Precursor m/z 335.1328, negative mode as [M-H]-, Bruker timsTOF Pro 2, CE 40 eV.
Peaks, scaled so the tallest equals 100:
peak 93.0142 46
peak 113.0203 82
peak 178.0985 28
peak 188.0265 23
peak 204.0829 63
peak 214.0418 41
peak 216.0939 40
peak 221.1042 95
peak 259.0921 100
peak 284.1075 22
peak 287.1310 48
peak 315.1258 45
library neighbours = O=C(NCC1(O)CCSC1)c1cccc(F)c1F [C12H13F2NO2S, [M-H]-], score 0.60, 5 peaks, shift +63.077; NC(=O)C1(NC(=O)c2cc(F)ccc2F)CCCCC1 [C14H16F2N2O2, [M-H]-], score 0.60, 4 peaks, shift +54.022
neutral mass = 336.1398
formula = C16H18F2N4O2
name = 1-(2,5-difluorobenzoyl)-2-[3-(methoxymethyl)-1H-1,2,4-triazol-5-yl]piperidine
smiles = COCc1n[nH]c(C2CCCCN2C(=O)c2cc(F)ccc2F)n1
